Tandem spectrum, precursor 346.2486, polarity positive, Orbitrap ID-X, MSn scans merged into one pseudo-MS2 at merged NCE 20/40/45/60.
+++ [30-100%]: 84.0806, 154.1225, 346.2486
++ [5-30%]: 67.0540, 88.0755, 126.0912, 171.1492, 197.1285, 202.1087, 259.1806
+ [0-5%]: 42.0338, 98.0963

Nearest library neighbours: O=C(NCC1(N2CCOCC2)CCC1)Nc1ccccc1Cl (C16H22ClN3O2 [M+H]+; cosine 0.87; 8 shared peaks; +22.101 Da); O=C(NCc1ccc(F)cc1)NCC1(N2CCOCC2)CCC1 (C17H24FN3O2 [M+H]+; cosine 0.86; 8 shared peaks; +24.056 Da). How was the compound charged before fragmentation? [M+H]+. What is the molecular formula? C20H31N3O2. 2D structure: CC(C)(C)c1ccc(NC(=O)NCC2(N3CCOCC3)CCC2)cc1.
